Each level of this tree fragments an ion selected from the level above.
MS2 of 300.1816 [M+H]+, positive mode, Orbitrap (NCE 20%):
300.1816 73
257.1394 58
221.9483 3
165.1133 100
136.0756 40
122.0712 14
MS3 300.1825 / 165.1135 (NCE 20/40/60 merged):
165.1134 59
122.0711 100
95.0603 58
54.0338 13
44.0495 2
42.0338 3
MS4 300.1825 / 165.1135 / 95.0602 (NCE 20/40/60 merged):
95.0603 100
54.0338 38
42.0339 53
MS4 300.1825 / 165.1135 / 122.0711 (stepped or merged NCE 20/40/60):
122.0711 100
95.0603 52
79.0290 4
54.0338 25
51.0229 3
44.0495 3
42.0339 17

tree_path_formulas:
C16H22N5O+, minus C8H9NO gives C8H13N4+, minus C2H5N gives C6H8N3+
What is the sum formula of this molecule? C16H21N5O. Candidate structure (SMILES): Cc1cc(C)c(CNc2ncnc3c2CN(C)CC3)c(=O)[nH]1.
